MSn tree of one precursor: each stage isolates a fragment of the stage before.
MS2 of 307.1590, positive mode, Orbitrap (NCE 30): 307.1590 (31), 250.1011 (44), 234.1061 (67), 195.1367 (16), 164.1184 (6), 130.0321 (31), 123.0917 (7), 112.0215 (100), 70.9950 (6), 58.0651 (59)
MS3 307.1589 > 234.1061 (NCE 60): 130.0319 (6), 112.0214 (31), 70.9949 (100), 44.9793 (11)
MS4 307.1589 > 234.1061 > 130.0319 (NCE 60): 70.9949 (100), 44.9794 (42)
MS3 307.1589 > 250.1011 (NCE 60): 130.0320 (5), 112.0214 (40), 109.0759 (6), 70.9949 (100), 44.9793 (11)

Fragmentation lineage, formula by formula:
C15H23N4OS+ -(C3H7NO)-> C12H16N3S+
C15H23N4OS+ -(C3H7N)-> C12H16N3OS+
Q: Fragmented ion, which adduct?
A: [M+H]+
Q: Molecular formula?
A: C15H22N4OS
Q: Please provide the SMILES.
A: Cc1nc(Cn2nc(C)c(C3COCCN3C)c2C)cs1
